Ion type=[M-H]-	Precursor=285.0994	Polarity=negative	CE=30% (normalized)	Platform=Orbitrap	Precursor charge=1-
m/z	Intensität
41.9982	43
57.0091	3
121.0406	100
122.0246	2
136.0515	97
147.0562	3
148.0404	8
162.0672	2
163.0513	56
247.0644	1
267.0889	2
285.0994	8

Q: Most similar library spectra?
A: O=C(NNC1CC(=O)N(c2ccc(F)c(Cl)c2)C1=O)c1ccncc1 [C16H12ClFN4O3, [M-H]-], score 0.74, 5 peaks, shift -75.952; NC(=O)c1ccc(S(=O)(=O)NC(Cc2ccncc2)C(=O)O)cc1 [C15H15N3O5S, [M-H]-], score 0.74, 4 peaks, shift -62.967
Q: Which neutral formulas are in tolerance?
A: C13H22Cl2F2 (0.0 ppm), C14H14N4O3 (+0.3 ppm), C14H22O2S2 (+1.9 ppm), C8H20Cl2N6O (-3.1 ppm), C11H15FN4O4 (-3.7 ppm); 17 CHNOPSFCl formulas within 5 ppm
Q: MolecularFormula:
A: C14H14N4O3
Q: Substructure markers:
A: 41.9982 = cyanate
Q: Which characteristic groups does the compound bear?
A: amide, alcohol, pyridine
Q: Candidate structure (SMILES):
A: Cc1ncc(CO)c(C=NNC(=O)c2ccncc2)c1O
Q: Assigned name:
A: Pyridoxal isonicotinoyl hydrazone
